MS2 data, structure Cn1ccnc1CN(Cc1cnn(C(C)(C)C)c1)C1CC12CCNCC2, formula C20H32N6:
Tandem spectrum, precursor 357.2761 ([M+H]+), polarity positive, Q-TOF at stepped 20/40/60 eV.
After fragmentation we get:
357.277, 531 = C20H33N6+
246.197, 45 = C15H24N3+
233.176, 27 = C13H21N4+
231.160, 29 = C13H19N4+
137.108, 329 = C8H13N2+
95.061, 61 = C5H7N2+
81.045, 999 = C4H5N2+
